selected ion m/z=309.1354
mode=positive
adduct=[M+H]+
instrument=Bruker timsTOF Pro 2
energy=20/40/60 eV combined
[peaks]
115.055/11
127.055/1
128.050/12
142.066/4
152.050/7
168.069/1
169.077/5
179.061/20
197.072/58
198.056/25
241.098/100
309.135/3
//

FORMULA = C17H16N4O2
SMILES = O=C(NCCn1ccnc1)c1ccc(-c2ccccc2)[nH]c1=O
